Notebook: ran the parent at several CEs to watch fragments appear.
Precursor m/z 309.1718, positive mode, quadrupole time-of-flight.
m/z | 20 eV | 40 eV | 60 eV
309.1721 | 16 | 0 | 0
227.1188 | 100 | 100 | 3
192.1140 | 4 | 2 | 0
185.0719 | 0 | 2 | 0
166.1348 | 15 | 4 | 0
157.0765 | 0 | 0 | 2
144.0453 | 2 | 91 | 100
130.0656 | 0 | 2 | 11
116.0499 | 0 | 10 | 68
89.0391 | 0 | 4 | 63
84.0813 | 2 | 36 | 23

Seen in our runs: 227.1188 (C14H15N2O+) tops the low-energy scan, 144.0453 (C9H6NO+) tops the high-energy scan.
- How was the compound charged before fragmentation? [M+H]+
- Which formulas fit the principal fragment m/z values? 227.1188 C14H15N2O+, 166.1348 C9H16N3+, 144.0453 C9H6NO+, 130.0656 C9H8N+, 116.0499 C8H6N+, 84.0813 C5H10N+
- Elemental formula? C18H20N4O
- Canonical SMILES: c1(C(=O)N2CCCC2Cn2cc(C)cn2)cc2ccccc2[nH]1
